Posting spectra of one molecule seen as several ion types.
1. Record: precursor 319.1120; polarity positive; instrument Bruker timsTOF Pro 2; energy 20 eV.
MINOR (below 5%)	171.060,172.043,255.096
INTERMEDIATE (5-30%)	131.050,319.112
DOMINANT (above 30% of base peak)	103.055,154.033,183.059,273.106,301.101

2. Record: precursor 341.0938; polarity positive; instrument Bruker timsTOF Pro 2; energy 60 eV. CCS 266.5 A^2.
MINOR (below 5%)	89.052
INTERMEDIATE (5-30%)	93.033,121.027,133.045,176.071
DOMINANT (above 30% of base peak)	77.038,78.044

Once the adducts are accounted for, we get 318.1047 from 319.1120 as [M+H]+; 318.1046 from 341.0938 as [M+Na]+.
FORMULA: C16H18N2O3S
FRAGMENTS: from the [M+H]+ precursor, 301.101 C16H17N2O2S+, 273.106 C15H17N2OS+, 183.059 C8H11N2OS+, 154.033 C7H8NOS+, 103.055 C8H7+
SMILES: CC(C)c1nc(C(=O)NCC(C(=O)O)c2ccccc2)cs1
